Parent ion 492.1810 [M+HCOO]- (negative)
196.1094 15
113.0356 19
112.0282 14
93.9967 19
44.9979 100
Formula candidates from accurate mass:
C22H29N3O5S (0.0 ppm), C28H27F2NS (-1.0 ppm), C21H27FN5O3P (-1.7 ppm), C23H25N7OS (-3.0 ppm); 83 CHNOPSFCl formulas within 5 ppm
Identify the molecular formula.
C22H29N3O5S
How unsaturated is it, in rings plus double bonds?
10
What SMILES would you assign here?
CCc1ccc(-c2ccc(C(=O)N(CC(=O)NC)CC3CCN(S(C)(=O)=O)C3)o2)cc1
MS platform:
Orbitrap ID-X
CE:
NCE 60
